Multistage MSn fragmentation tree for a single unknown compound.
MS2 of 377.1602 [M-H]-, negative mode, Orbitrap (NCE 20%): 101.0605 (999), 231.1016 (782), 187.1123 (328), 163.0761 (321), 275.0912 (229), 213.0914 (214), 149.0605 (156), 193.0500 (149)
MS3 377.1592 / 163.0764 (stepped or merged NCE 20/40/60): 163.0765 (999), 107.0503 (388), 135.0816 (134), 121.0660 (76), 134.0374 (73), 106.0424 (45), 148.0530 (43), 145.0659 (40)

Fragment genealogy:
C20H25O7-, minus C10H14O5 gives C10H11O2-
Elemental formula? C20H26O7
SMILES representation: C=C1C(=O)OC2C1CC(=O)C(C)C(O)(C(=O)C=CC)C2OC(=O)C(C)CC
Which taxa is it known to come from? Ratibida columnifera
